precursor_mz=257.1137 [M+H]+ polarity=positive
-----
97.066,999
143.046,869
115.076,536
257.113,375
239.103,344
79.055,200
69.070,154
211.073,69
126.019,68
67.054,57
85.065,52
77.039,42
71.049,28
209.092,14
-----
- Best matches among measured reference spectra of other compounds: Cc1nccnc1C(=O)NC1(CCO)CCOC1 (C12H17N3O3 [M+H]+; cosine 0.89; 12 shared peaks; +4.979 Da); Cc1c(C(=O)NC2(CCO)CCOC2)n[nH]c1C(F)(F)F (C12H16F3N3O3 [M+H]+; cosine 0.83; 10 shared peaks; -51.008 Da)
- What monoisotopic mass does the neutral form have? 256.1059
- Formula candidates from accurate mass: C7H12F4N6 (+1.8 ppm), C11H16N2O5 (+2.0 ppm), C8H17FN2O6 (-2.5 ppm); 21 CHNOPSFCl formulas within 10 ppm
- What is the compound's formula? C11H16N2O5
- Identified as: N-[3-(2-hydroxyethyl)oxolan-3-yl]-3-methoxy-1,2-oxazole-5-carboxamide
- What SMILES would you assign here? COc1cc(C(=O)NC2(CCO)CCOC2)on1
- MS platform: Bruker timsTOF Pro 2
- Which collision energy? 20 eV
- CCS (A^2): 153.7
